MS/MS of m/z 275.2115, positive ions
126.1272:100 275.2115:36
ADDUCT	[M+H]+
NEUTRAL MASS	274.2045
CANDIDATE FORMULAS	C17H26N2O (-1.1 ppm), C10H23FN8 (+4.6 ppm)
FORMULA	C17H26N2O
FRAGMENTS	126.1272 C8H16N+
CLASS	Amino acids, peptides, and analogues
SMILES	CCCN1CCCCC1C(=O)Nc1c(C)cccc1C
NAME	Ropivacaine
INSTRUMENT	Orbitrap ID-X
COLLISION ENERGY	NCE 20%
